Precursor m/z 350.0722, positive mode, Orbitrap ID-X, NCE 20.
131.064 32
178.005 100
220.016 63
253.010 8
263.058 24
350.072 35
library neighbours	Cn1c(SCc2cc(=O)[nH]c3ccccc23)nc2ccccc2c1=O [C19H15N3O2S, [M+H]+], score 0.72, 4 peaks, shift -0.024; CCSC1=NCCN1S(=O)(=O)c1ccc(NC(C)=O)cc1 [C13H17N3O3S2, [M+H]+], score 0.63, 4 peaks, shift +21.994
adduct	[M+H]+
formula	C16H16ClN3O2S
smiles	CCSC1=NCCN1C(=O)c1c(-c2ccccc2Cl)noc1C
